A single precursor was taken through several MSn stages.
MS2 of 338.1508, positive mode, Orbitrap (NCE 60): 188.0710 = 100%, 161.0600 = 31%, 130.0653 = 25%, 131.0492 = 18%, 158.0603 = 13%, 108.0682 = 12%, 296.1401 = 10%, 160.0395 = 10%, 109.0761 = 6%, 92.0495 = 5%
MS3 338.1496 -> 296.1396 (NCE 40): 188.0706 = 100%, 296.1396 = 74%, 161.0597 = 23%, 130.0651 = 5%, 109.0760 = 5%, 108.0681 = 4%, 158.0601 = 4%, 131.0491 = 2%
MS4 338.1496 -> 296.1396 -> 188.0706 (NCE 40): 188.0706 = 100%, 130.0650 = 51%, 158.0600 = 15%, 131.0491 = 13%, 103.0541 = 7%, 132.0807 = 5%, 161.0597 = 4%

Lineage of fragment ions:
C19H20N3O3+ -(C2H2O)-> C17H18N3O2+ -(C6H8N2)-> C11H10NO2+
Adduct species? [M+H]+
What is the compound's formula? C19H19N3O3
Assigned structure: CC(=O)N1N=C(c2ccc(N)cc2)c2cc3c(cc2CC1C)OCO3
Record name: Talampanel
